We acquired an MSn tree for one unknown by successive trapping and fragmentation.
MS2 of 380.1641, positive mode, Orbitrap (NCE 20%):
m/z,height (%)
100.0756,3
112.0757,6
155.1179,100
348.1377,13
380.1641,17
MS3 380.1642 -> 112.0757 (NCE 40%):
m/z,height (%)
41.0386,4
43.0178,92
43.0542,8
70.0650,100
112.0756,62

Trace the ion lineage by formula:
C18H26N3O4S+ -(C12H16N2O3S)-> C6H10NO+
Adduct: [M+H]+
Formula: C18H25N3O4S
Smiles: COC(=O)c1c(NC(=O)CN2CCCN(C(C)=O)CC2)sc2c1CCC2
